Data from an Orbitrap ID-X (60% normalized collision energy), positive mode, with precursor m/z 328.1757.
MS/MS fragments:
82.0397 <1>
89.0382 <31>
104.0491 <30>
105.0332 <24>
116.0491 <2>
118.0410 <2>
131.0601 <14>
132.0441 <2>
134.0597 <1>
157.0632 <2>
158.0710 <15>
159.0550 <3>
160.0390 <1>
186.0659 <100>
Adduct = [M+H]+
Formula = C17H21N5O2
Rdbe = 10
Smiles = CN(C)C(=O)C1CCCN1C(=O)c1ccc(Cn2cncn2)cc1
